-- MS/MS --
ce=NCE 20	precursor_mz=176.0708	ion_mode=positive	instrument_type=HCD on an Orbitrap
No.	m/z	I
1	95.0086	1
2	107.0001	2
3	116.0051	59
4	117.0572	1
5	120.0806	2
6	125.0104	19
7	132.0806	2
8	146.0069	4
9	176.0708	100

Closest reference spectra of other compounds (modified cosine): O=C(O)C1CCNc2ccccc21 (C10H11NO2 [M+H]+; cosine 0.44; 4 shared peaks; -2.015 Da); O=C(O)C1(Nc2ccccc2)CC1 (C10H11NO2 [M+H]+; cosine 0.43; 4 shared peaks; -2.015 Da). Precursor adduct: [M+H]+. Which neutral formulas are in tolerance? C10H9NO2 (+1.1 ppm). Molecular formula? C10H9NO2. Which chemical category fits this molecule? Phenylpropanoids and polyketides / Coumarins and derivatives. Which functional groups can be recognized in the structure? aniline nitrogen, benzene ring. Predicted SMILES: Cc1cc(=O)oc2cc(N)ccc12. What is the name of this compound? 7-Amino-4-methylcoumarin. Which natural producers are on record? Nicotiana tabacum.
